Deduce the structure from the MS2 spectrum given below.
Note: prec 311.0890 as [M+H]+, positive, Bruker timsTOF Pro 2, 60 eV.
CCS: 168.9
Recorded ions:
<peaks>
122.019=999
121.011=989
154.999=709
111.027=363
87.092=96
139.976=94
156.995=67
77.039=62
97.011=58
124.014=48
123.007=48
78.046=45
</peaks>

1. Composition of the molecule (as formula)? C14H18N2O2S2
2. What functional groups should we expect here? amide; thioether; piperazine; thiophene
3. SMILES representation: S1CCc2sccc2C1C(=O)N1CCN(C(C)=O)CC1
